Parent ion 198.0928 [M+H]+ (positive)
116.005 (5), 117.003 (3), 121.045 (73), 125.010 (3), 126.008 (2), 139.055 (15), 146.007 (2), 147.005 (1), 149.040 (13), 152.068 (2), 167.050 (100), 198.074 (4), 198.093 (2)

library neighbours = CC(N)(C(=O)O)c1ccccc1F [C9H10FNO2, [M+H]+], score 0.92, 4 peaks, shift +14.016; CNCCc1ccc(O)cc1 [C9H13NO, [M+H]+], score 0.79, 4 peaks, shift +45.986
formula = C10H12FNO2
neutral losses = CH5N (methylamine) to 167.050
smiles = C(=O)(O)C(C)(NC)c1ccc(F)cc1
instrument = Orbitrap ID-X
collision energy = NCE 20%
